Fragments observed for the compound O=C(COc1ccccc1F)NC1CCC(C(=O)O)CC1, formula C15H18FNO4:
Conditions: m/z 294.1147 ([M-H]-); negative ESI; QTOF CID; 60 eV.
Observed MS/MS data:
High [> 30 %] at m/z 90.0345	111.0239.
Mid [5–30 %] at m/z 91.0181 [C6H3O-]	110.0395	142.0656 [C10H8N-].
Collision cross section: 176.8
